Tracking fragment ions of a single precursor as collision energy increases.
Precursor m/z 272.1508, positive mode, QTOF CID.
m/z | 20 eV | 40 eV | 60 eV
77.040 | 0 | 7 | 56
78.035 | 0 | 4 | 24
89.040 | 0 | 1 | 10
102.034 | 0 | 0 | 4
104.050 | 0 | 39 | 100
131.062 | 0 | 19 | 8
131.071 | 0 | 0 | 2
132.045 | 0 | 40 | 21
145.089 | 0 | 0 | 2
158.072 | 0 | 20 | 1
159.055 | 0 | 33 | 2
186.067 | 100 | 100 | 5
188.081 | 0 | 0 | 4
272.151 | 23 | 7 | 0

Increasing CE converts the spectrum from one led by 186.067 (C10H8N3O+) to one led by 104.050 (C7H6N+).
1. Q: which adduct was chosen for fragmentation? [M+H]+
2. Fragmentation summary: 186.067 C10H8N3O+, 158.072 C9H8N3+, 132.045 C8H6NO+, 104.050 C7H6N+, 89.040 C7H5+, 78.035 C5H4N+, 77.040 C6H5+
3. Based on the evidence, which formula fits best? C14H17N5O
4. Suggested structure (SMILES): N1(C(=O)c2ccc(-n3cncn3)cc2C)CCNCC1
